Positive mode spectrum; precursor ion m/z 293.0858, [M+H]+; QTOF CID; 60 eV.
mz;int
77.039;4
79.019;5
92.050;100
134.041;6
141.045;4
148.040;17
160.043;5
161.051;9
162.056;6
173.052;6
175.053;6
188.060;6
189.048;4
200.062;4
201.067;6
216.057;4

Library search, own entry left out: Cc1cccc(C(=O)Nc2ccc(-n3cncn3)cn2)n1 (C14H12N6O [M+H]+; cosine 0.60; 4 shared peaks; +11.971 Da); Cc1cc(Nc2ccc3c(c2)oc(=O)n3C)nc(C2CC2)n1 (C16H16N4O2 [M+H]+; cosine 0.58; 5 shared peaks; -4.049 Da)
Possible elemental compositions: C7H18ClFN4O3S (+4.5 ppm), C13H10F2N4O2 (+4.6 ppm), C8H16F3N2O4P (-5.0 ppm); 45 CHNOPSFCl formulas within 10 ppm
Formula: C13H10F2N4O2
Predicted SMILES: Cn1c(=O)oc2cc(Nc3cc(C(F)F)ncn3)ccc21
